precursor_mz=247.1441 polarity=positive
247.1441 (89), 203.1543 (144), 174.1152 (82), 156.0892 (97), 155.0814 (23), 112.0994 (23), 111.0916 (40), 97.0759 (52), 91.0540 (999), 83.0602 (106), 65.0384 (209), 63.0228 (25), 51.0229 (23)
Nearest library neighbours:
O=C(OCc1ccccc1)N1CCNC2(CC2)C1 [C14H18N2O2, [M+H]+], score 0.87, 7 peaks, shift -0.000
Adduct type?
[M+H]+
Formula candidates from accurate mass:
C14H18N2O2 (0.0 ppm), C7H18N8S (-2.8 ppm), C9H19ClN6 (+3.5 ppm), C11H19FN2O3 (-4.7 ppm)
Which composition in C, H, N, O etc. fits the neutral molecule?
C14H18N2O2
Loss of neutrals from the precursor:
CO2 (carbon dioxide) to 203.1543
What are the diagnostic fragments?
91.0540 = benzyl/tropylium
Calc. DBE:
7
Compound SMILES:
C1CC12CNCCN2C(=O)OCc1ccccc1
MS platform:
Orbitrap ID-X, MSn scans merged into one pseudo-MS2
Which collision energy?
NCE 15/20/40/60 merged
